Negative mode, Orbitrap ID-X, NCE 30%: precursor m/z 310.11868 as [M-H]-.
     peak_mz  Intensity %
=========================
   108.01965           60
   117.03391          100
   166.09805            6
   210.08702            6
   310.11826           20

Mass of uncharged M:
311.1270
Deduce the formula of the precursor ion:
C17H16N3O3-
Main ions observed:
166.09805 C8H12N3O-; 117.03391 C8H5O-; 108.01965 C4H2N3O-
m/z 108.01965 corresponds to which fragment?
C4H2N3O-
Neutral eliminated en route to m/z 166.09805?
C9H4O2
Formula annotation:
C17H17N3O3
Total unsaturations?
11
Which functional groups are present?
amide, benzene ring, furan, pyrazole
Give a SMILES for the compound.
O=C(Nc1cnn(C2CCOCC2)c1)c1cc2ccccc2o1
